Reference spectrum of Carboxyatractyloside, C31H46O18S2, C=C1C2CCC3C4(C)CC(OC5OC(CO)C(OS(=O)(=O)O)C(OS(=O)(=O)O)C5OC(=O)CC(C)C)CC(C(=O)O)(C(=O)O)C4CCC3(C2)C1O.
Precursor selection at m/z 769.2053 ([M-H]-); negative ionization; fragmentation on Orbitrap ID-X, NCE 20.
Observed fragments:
mz = np.array([565.3002, 645.2576, 689.2475])
intensity = np.array([5, 69, 100])
ion = ["C30H45O10-", "C30H45O13S-", "C31H45O15S-"]
